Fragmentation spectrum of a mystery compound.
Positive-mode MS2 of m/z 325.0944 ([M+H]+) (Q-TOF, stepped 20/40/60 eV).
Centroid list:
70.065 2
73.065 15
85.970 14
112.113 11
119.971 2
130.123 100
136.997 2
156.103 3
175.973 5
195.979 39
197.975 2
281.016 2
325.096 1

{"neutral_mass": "324.0868", "precursor_ion": "C11H16F3N4O2S+", "fragments": "195.979 C4HF3N3OS+; 130.123 C7H16NO+; 112.113 C7H14N+; 73.065 C4H9O+", "formula": "C11H15F3N4O2S", "rdbe": "5", "groups": "alcohol, urea, trifluoromethyl", "smiles": "O=C(Nc1nnc(C(F)(F)F)s1)N(CCCCO)C1CC1"}
